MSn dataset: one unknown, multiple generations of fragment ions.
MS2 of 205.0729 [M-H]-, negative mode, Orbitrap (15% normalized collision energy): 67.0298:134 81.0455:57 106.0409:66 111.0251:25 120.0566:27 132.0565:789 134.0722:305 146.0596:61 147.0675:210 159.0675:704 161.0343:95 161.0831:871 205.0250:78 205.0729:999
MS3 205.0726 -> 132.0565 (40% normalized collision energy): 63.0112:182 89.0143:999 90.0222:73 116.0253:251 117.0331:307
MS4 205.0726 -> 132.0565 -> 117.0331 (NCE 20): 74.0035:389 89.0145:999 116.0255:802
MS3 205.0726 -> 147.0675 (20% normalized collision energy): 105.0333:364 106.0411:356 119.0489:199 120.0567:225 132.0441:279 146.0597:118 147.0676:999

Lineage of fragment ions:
C9H9N4O2- -(C2H3NO2)-> C7H6N3- -(CH3)-> C6H3N3-
C9H9N4O2- -(C2H2O2)-> C7H7N4-
Based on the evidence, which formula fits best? C9H10N4O2. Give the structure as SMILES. Cn1cc(-c2ccn(CC(=O)O)n2)cn1.
